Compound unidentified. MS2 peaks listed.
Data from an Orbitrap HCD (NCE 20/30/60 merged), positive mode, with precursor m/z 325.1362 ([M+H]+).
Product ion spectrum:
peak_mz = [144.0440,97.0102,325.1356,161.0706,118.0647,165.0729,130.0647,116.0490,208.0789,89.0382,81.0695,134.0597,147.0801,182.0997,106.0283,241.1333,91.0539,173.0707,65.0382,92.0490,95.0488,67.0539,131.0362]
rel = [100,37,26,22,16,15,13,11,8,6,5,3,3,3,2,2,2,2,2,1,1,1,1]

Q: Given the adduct [M+H]+, what is the neutral mass? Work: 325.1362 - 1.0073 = 324.1289 Da.
For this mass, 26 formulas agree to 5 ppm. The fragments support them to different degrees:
C11H16N8O4 -1.6 ppm, 85%
C19H20N2OS -2.2 ppm, 100%
C11H22ClFN6S -3.1 ppm, 78%
C11H16N8O4 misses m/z 97.0102; C19H20N2OS gets it as C5H5S+.
Selected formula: C19H20N2OS (error -2.2 ppm, RDBE 11).
Annotated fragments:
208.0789 C11H14NOS+, loss of C8H7N
165.0729 C10H13S+, loss of C9H8N2O
161.0706 C9H9N2O+, loss of C10H12S
144.0440 C9H6NO+, loss of C10H15NS
118.0647 C8H8N+, loss of C11H13NOS
116.0490 C8H6N+, loss of C11H15NOS
97.0102 C5H5S+, loss of C14H16N2O
81.0695 C6H9+, loss of C13H12N2OS
Possible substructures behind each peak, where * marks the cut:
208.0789 *C(=O)NCC1(c2ccsc2)CCCC1
165.0729 *CC1(c2ccsc2)CCCC1
161.0706 *NC(=O)c1cc2ccccc2[nH]1
144.0440 *C(=O)c1cc2ccccc2[nH]1
All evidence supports C19H20N2OS with the connectivity O=C(NCC1(c2ccsc2)CCCC1)c1cc2ccccc2[nH]1.
